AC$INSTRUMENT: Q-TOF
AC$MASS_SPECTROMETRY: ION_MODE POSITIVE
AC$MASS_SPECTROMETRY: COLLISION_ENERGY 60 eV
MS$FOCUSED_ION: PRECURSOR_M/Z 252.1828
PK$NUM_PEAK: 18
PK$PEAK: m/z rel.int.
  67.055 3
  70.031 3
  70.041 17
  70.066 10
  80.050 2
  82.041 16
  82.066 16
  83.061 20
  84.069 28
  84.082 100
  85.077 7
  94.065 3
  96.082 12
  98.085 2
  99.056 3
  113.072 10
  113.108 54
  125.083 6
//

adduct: [M+H]+
formula: C12H21N5O
fragments: 113.108 C6H13N2+; 84.082 C5H10N+; 84.069 C4H8N2+; 83.061 C4H7N2+; 70.041 C2H4N3+
smiles: CCC1C(=O)NCCN1Cc1ncnn1C(C)C
